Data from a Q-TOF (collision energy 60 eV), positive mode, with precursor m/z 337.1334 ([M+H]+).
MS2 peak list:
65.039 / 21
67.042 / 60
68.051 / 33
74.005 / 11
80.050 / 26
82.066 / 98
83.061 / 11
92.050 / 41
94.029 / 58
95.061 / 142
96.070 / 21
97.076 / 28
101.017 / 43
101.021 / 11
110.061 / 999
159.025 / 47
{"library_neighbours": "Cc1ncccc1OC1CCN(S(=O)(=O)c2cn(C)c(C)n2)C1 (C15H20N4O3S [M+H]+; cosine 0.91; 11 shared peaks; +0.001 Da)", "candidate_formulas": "C15H20N4O3S (+1.5 ppm), C11H19F2N6O2P (-4.1 ppm), C12H21ClF4N2O2 (+10.0 ppm); 66 CHNOPSFCl formulas within 10 ppm", "formula": "C15H20N4O3S", "fragments": "110.061 C6H8NO+; 95.061 C5H7N2+; 82.066 C5H8N+", "smiles": "c1cc(C)ncc1OC1CCN(S(=O)(=O)c2cn(C)c(C)n2)C1"}
